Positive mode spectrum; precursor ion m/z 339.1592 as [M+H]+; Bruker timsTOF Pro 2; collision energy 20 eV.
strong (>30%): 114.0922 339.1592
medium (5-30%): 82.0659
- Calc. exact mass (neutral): 338.1510
- Formula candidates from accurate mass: C16H23ClN4O2 (+2.9 ppm), C22H23FS (+4.4 ppm), C14H24F6S (+4.8 ppm), C9H19F5N6O2 (+8.7 ppm), C18H26O4S (-9.6 ppm); 53 CHNOPSFCl formulas within 10 ppm
- what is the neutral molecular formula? C16H23ClN4O2
- Structure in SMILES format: COC1CC(C(=O)N2CCN(c3ncccc3Cl)CC2)N(C)C1
